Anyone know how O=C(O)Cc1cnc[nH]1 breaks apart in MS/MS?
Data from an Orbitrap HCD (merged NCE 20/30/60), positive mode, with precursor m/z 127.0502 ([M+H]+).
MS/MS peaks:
127.0503, int 18;
81.0446, int 100;
54.0338, int 18
